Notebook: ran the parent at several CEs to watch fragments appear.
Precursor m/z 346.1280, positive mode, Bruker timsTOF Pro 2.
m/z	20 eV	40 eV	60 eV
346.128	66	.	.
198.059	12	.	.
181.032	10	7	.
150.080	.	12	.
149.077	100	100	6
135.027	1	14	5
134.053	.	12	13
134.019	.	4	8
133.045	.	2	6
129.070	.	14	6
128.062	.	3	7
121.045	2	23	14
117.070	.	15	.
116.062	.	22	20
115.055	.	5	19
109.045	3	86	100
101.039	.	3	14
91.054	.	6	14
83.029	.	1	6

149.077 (C10H10F+) is most intense at low collision energy but is overtaken by 109.045 (C7H6F+) at high collision energy.
In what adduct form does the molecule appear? [M+H]+. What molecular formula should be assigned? C19H20FNO2S. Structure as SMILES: O=S1(=O)CCC(NCC2(c3ccccc3F)CC2)c2ccccc21.
